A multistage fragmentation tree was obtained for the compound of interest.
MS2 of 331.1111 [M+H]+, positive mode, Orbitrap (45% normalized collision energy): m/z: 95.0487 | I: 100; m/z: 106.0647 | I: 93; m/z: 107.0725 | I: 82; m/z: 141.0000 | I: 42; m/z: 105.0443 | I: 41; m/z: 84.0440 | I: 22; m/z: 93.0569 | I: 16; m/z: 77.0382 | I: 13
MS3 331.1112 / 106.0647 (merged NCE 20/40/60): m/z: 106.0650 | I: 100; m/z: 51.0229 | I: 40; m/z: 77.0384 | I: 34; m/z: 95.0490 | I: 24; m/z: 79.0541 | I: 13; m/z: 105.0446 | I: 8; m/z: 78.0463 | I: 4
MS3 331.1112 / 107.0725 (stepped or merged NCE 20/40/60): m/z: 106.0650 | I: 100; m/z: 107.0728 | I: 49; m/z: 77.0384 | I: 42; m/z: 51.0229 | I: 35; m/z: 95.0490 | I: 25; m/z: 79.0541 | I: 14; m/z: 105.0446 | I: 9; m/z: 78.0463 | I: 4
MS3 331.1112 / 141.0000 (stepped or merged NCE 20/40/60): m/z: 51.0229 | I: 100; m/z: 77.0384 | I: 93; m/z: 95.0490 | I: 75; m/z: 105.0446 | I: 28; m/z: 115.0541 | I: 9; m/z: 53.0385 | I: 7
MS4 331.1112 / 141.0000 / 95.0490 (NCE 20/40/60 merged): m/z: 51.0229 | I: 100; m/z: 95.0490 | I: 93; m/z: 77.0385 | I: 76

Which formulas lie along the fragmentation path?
C17H19N2O3S+, minus C10H11NO3S gives C7H8N+
C17H19N2O3S+, minus C10H10NO3S gives C7H9N+
C17H19N2O3S+, minus C11H14N2O gives C6H5O2S+
formula	C17H18N2O3S
smiles	N1(c2ccccc2)CC(CNS(=O)(=O)c2ccccc2)CC1=O
